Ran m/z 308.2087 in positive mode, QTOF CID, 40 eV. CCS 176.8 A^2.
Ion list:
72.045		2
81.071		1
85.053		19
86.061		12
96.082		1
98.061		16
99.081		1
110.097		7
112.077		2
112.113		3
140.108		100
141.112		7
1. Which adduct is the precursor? [M+H]+
2. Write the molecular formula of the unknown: C15H25N5O2
3. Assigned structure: C1CC(Cn2nnnc2CN2CCOCC2C2CC2)CCO1
